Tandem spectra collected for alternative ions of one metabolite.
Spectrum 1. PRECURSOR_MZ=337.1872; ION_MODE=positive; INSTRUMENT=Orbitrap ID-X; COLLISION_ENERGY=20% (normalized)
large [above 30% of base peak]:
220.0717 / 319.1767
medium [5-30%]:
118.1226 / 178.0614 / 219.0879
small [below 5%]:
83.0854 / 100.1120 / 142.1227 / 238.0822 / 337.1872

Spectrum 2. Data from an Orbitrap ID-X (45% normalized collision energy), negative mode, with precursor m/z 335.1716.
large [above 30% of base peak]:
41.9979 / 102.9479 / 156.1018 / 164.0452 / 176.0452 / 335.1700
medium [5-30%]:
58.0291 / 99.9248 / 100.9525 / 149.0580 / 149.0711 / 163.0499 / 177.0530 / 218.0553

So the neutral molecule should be 336.1799 from 337.1872 as [M+H]+; 336.1789 from 335.1716 as [M-H]-.
1. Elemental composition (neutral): C16H24N4O4
2. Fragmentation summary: from the [M-H]- precursor, 177.0530 C8H7N3O2-; 176.0452 C8H6N3O2-; 164.0452 C7H6N3O2-; 58.0291 C2H4NO-; 41.9979 CNO-
3. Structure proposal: CCC(C)C(CO)NC(=O)CCc1c(C)[nH]c2cc(=O)[nH]n2c1=O
